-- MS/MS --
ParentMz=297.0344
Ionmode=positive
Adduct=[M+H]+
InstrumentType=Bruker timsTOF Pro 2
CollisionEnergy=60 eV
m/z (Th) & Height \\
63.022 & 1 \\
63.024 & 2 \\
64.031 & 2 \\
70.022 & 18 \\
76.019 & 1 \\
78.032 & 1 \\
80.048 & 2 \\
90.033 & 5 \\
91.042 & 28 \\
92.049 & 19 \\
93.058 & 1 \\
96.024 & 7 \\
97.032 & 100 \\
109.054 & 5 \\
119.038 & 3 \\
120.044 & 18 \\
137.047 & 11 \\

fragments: 137.047 C7H7NO2+, 120.044 C7H6NO+, 96.024 C5H3FN+, 92.049 C6H6N+, 91.042 C6H5N+
formula: C12H9FN2O4S
rdbe: 9
smiles: O=C(O)c1cccc(NS(=O)(=O)c2cncc(F)c2)c1
